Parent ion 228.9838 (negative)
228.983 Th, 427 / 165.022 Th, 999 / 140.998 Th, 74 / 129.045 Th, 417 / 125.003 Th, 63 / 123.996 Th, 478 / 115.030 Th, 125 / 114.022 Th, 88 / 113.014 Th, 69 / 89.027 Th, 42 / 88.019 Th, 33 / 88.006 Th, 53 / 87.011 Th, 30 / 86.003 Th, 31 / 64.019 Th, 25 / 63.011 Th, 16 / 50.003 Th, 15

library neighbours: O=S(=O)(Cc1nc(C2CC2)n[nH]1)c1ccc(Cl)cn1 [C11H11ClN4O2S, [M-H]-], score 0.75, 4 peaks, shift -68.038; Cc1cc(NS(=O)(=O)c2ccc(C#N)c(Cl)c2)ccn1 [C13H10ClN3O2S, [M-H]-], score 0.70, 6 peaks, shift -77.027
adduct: [M-H]-
neutral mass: 229.9917
formula: C8H7ClN2O2S
fragments: 165.022 C8H6ClN2-, 129.045 C8H5N2-, 123.996 C6H3ClN-
class: Benzothiadiazines
groups: aniline nitrogen; sulfonamide; benzene ring; aryl chloride
name: diazoxide
smiles: CC1=NS(=O)(=O)c2cc(Cl)ccc2N1
instrument: Orbitrap ID-X, MSn scans merged into one pseudo-MS2
collision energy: NCE 20/40/60 merged
